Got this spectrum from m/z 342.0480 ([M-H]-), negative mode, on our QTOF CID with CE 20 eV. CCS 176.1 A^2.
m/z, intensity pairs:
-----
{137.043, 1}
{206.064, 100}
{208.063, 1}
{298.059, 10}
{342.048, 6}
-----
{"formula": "C14H17NO5S2", "neutral_losses": "CO2 (carbon dioxide) to 298.059", "smiles": "O=C(O)C1CS(=O)(=O)CCN1C(=O)c1csc2c1CCCC2"}
